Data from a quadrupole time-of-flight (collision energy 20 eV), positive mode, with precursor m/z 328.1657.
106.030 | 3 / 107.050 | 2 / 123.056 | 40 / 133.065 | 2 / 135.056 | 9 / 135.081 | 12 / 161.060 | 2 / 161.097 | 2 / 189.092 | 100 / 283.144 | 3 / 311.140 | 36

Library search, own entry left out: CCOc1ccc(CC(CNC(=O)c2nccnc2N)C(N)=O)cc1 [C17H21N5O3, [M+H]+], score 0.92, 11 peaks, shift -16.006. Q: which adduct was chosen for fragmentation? [M+H]+. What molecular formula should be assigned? C18H21N3O3. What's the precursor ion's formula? C18H22N3O3+. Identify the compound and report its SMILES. O(CC)c1ccc(CC(CNC(=O)c2ccccn2)C(N)=O)cc1.
